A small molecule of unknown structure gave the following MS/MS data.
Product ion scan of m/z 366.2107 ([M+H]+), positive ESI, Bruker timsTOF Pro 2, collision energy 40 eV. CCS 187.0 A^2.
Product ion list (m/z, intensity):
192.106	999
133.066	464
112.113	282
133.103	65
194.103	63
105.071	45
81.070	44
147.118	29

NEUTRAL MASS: 365.2025
PRECURSOR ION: C20H32NO3S+
FRAGMENTS: 192.106 C8H18NO2S+, 133.103 C10H13+, 133.066 C9H9O+, 112.113 C7H14N+, 105.071 C8H9+
FORMULA: C20H31NO3S
SMILES: CC(C)c1ccc(CCC(=O)N(C)C2CCCCC2S(C)(=O)=O)cc1
